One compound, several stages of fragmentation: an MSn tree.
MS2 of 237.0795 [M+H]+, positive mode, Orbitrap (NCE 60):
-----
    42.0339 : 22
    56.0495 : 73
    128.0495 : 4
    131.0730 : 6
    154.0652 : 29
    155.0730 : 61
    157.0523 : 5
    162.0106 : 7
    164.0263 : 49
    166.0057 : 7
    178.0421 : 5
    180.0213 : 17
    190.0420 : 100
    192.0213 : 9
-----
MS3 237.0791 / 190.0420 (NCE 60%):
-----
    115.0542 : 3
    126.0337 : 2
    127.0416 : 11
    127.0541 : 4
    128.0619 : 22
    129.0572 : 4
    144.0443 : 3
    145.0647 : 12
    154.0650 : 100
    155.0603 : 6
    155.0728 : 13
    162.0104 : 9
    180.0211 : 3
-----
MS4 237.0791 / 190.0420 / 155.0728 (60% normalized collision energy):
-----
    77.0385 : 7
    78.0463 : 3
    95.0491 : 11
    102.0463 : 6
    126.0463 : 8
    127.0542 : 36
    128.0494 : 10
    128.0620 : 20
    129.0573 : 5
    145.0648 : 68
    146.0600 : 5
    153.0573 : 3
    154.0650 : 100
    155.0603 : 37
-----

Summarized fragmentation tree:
C12H14ClN2O+, minus CH5NO gives C11H9ClN+, minus Cl gives C11H9N+
1. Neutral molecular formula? C12H13ClN2O
2. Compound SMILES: c12cc(Cl)ccc1C1(CCNCC1)C(=O)N2
